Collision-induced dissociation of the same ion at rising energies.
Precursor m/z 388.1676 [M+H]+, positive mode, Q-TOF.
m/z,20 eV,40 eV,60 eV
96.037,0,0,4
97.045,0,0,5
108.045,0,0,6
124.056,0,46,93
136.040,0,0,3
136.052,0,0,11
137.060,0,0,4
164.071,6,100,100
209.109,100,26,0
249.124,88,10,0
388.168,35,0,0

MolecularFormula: C20H22FN3O4
Enter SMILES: CCN(CC(=O)Nc1ccc(F)cc1)CC(=O)Nc1ccc2c(c1)OCCO2
